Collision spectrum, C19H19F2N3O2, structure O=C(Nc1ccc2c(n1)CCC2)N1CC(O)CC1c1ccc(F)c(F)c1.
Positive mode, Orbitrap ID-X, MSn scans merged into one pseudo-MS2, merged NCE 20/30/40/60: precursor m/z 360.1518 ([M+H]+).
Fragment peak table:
#1 91.0542 0.314 "C7H7+"
#2 116.0495 0.042 "C8H6N+"
#3 117.0573 0.122 "C8H7N+"
#4 135.0917 0.080 "C8H11N2+"
#5 136.0757 0.448
#6 161.0709 1.000 "C9H9N2O+"
#7 165.0511 0.105 "C10H7F2+"
#8 182.0777 0.115 "C10H10F2N+"
#9 200.0883 0.096 "C10H12F2NO+"
#10 202.0975 0.061 "C11H12N3O+"
#11 220.1083 0.150 "C11H14N3O2+"
#12 360.1518 0.279 "C19H20F2N3O2+"
